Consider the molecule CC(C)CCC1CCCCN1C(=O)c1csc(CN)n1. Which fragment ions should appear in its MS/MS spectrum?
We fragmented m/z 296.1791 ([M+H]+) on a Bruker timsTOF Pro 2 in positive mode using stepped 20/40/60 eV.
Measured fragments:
81.0700:8 98.0063:8 111.9855:48 126.0012:39 141.0120:34 251.1576:12 279.1530:17 296.1798:100
Collision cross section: 173.8
